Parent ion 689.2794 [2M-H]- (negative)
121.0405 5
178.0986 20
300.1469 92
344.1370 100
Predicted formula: C16H19N5O4
Inferred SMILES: COCc1nc(C2CCCCN2C(=O)c2ccc(C(=O)O)cn2)n[nH]1
Which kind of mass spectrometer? Bruker timsTOF Pro 2
CE: 20/40/60 eV combined
CCS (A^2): 271.8
